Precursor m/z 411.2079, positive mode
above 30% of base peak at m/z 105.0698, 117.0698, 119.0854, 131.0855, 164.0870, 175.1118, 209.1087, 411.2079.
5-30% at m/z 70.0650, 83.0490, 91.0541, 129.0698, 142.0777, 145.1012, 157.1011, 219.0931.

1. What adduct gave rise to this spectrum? [M+H]+
2. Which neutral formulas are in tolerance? C24H27FN2O3 (+0.1 ppm), C21H32Cl2N4 (+0.5 ppm), C17H33ClFN4O2P (-1.8 ppm), C19H36ClFN2S2 (+3.4 ppm); 49 CHNOPSFCl formulas within 5 ppm
3. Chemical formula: C24H27FN2O3
4. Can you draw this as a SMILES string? C1CCC(NC(=O)C2(c3ccccc3C)CCOCC2)C(=O)N1c1ccccc1F
5. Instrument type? Orbitrap ID-X
6. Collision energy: NCE 15/20/60 merged
